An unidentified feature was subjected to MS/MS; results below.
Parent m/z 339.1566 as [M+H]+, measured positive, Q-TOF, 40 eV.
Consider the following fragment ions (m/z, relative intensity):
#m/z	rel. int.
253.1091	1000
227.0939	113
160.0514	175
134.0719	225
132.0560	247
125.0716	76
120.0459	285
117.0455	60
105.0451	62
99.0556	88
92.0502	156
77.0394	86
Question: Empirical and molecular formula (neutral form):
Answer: C17H18N6O2
Question: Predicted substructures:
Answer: amide, aniline nitrogen, urea, benzene ring
Question: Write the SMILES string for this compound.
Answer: O=C(Nc1ccccc1)c1ccc(N2CC(N3CCNC3=O)C2)nn1
